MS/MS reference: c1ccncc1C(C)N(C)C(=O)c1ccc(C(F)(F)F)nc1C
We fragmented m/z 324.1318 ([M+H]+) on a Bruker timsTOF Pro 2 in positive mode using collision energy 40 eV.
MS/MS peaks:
- Major [above 30% of base peak]: 106.066 [C7H8N+] 160.037 [C7H5F3N+] 188.032 [C8H5F3NO+] 201.064 [C9H8F3N2+]
- Moderate [5-30%]: 78.035 80.050 108.081 [C7H10N+] 121.077 135.092 [C8H11N2+] 142.047 [C7H6F2N+] 190.048 [C8H7F3NO+] 219.075 [C9H10F3N2O+] 306.122 [C16H15F3N3+] 324.132 [C16H17F3N3O+]
- Minor [below 5%]: 77.039 79.042 [C5H5N+] 79.055 93.058 [C6H7N+] 140.031 [C7H4F2N+] 168.026 [C8H4F2NO+]
CCS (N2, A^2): 179.6
